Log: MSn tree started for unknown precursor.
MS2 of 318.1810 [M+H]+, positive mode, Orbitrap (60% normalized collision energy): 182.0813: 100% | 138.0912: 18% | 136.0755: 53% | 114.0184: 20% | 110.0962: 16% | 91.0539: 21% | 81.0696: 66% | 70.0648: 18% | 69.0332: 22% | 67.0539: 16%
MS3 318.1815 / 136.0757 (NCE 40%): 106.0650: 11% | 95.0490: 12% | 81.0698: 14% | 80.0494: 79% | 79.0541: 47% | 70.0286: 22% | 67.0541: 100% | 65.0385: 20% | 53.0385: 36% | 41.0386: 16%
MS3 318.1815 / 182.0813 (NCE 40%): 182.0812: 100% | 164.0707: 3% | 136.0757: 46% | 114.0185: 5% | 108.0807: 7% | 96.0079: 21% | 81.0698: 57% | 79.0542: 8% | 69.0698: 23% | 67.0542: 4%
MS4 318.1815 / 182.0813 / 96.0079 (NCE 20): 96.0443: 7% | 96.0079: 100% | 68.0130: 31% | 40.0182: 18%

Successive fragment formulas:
C17H24N3O3+, minus C9H14N2O2 gives C8H10NO+
Q: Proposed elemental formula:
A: C17H23N3O3
Q: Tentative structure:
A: O=C(c1coc(C2CCCC2)n1)N1CCC(N2CCCC2=O)C1
